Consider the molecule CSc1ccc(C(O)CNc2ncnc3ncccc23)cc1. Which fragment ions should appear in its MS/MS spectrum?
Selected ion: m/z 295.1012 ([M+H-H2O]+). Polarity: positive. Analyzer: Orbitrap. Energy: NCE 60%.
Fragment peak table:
INTENSE (>30%): 61.010 79.021 171.066 [C9H7N4+] 220.087 247.097 [C15H11N4+]. MODERATE (5-30%): 279.070 [C15H11N4S+].
